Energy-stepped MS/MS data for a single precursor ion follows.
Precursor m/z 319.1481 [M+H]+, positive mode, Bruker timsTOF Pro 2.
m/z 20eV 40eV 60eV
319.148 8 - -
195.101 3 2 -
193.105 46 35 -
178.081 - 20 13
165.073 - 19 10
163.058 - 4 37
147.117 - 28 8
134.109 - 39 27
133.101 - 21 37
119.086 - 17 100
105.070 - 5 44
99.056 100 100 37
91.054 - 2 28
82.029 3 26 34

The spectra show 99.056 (C4H7N2O+) as the strongest signal at low energy, with 119.086 (C9H11+) taking its place at high energy.
- Formula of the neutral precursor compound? C17H22N2O2S
- Library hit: N-(3-methyl-1,2-oxazol-5-yl)-2-[(2,3,5,6-tetramethylphenyl)sulfanyl]propanamide
- Structure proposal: C(C)(Sc1c(C)c(C)cc(C)c1C)C(=O)Nc1cc(C)no1
